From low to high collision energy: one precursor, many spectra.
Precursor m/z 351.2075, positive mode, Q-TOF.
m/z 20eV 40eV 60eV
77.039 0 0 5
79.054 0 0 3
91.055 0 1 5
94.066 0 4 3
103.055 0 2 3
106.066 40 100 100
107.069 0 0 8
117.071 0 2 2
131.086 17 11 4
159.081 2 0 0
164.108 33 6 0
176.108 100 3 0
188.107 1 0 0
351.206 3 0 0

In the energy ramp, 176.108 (C11H14NO+) starts as the base peak and 106.066 (C7H8N+) ends as it.
Selected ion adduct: [M+H]+. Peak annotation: 176.108 C11H14NO+, 164.108 C10H14NO+, 131.086 C10H11+, 106.066 C7H8N+. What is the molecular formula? C22H26N2O2. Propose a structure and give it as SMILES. CC(C)C(=O)Nc1ccc(CNC(=O)C2(c3ccccc3)CCC2)cc1.
